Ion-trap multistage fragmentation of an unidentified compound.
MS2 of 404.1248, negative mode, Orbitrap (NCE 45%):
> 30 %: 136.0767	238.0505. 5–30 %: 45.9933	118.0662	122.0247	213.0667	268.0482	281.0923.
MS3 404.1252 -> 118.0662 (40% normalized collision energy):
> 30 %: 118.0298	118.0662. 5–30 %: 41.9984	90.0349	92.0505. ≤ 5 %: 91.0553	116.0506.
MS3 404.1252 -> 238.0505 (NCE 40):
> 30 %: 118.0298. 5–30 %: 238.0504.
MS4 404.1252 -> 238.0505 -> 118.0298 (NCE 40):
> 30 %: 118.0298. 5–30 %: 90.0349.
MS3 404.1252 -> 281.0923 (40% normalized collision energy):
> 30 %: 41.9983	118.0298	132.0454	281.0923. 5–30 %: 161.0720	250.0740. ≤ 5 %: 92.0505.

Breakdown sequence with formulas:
C22H18N3O5- -(C14H10N2O5)-> C8H8N-
C22H18N3O5- -(C8H10N2O2)-> C14H8NO3- -(C7H4O2)-> C7H4NO-
C22H18N3O5- -(C6H5NO2)-> C16H13N2O3-
Which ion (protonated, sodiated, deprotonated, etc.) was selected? [M-H]-
What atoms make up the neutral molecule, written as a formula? C22H19N3O5
Output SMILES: O=C(Nc1ccccc1C(=O)Nc1ccc(CCO)cc1)c1ccc([N+](=O)[O-])cc1
